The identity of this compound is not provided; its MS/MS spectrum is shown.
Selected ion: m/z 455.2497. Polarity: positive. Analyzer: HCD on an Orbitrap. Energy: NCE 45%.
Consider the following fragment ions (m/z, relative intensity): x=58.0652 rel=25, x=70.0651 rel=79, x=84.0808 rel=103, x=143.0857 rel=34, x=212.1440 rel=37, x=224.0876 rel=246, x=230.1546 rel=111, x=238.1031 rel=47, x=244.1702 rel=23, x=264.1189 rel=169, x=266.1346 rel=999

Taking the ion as [M+H]+, the neutral mass is 455.2497 - 1.0073 = 454.2424 Da.
62 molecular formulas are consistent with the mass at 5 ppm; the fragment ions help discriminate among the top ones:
C24H39ClN2O2S +0.8 ppm, 100%
C30H31FN2O +0.8 ppm, 100%
C27H32F2N2O2 -1.7 ppm, 100%
C22H38N4O2S2 -2.6 ppm, 100%
No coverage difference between C30H31FN2O and C27H32F2N2O2 was observed; formula = C30H31FN2O (+0.8 ppm, RDBE 16).
Subformula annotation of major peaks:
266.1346 C18H17FN+, loss of C12H15NO
264.1189 C18H15FN+, loss of C12H17NO
230.1546 C15H20NO+, loss of C15H12FN
224.0876 C15H11FN+, loss of C15H21NO
84.0808 C5H10N+, loss of C25H22FNO; tetrahydropyridinium (piperidine type)
The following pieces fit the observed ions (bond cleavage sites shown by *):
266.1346 *CCCCc1cn(-c2ccc(F)cc2)c2ccccc12
264.1189 *CCCCc1cn(-c2ccc(F)cc2)c2ccccc12
230.1546 *CCCN1CCC2(CC1)OCc1ccccc12
224.0876 *Cc1cn(-c2ccc(F)cc2)c2ccccc12
The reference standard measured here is Siramesine, C30H31FN2O, Fc1ccc(-n2cc(CCCCN3CCC4(CC3)OCc3ccccc34)c3ccccc32)cc1.
Structural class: Substituted pyrroles
